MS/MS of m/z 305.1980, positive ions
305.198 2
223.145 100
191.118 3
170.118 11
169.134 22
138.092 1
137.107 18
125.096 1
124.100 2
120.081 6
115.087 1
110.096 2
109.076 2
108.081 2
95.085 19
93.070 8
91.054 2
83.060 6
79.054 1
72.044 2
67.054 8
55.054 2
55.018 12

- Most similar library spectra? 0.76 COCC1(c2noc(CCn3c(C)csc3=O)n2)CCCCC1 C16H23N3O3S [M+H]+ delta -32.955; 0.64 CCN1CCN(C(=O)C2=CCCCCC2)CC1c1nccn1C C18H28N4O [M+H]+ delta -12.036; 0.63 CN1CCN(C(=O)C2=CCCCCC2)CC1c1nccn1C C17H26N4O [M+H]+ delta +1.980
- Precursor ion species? [M+H]+
- Calc. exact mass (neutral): 304.1899
- State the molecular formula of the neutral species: C16H24N4O2
- Fragment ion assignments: 223.145 C12H19N2O2+, 169.134 C9H17N2O+, 95.085 C7H11+
- Enter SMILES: COCC1(c2noc(CCn3cc(C)cn3)n2)CCCCC1
- Instrument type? Orbitrap ID-X
- Collision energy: stepped or merged NCE 15/20/60
